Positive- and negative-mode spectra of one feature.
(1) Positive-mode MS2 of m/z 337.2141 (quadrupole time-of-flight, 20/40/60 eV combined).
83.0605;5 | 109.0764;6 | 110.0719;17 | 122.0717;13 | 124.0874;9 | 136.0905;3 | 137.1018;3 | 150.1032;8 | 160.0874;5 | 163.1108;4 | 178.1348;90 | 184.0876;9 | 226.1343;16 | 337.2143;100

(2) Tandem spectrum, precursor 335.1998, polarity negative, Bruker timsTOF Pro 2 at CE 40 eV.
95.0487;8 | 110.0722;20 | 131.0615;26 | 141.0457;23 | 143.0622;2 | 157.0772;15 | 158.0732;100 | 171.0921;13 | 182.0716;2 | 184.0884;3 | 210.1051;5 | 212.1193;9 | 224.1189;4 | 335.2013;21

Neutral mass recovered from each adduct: 336.2068 from 337.2141 as [M+H]+, 336.2071 from 335.1998 as [M-H]-.
Which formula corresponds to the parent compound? C19H24N6. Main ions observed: from the [M-H]- precursor, 158.0732 C9H8N3-, 157.0772 C10H9N2-, 141.0457 C9H5N2-, 131.0615 C8H7N2-, 110.0722 C5H8N3-. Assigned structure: Cc1cc(N2CCCC(Nc3ncnc4c(C)cccc34)C2)n(C)n1. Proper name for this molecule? N-[1-(1,3-dimethyl-1H-pyrazol-5-yl)piperidin-3-yl]-8-methylquinazolin-4-amine.
